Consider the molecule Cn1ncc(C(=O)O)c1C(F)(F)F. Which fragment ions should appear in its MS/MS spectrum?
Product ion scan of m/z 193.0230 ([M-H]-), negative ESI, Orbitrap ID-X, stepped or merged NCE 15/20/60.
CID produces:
peak 64.007 42 C3N2-
peak 66.999 37
peak 68.996 120 CF3-
peak 79.030 55 C4H3N2-
peak 85.997 38
peak 87.005 33
peak 89.003 34
peak 106.004 95
peak 129.027 67 C5H3F2N2-
peak 149.021 189
peak 149.033 1000 C5H4F3N2-
peak 193.022 89 C6H4F3N2O2-
